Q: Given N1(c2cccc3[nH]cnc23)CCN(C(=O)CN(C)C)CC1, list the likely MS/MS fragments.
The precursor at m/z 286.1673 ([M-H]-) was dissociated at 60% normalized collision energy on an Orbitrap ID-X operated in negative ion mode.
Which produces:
mass/charge	rel. int.
41.9981	21
101.0716	8
117.0454	9
131.0484	36
132.0562	27
142.0406	6
144.0562	8
156.0562	6
157.0640	5
158.0718	100
172.0876	3
184.0874	5
201.1141	49
